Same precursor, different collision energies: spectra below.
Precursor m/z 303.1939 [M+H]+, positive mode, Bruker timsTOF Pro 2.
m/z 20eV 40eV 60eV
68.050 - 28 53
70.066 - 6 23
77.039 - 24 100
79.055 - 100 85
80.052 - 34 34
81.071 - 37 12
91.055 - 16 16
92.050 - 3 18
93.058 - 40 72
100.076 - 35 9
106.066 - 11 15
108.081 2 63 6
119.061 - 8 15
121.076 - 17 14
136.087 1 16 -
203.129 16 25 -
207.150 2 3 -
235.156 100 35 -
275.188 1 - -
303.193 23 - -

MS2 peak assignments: 235.156 C12H19N4O+; 203.129 C11H15N4+; 136.087 C7H10N3+; 121.076 C7H9N2+; 119.061 C7H7N2+; 106.066 C7H8N+; 100.076 C5H10NO+; 93.058 C6H7N+. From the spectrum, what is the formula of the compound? C15H22N6O. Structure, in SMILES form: COC1CC(c2ncc[nH]2)N(Cc2cn(CC3CC3)nn2)C1. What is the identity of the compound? 1-(cyclopropylmethyl)-4-{[(4R)-2-(1H-imidazol-2-yl)-4-methoxypyrrolidin-1-yl]methyl}-1H-1,2,3-triazole.
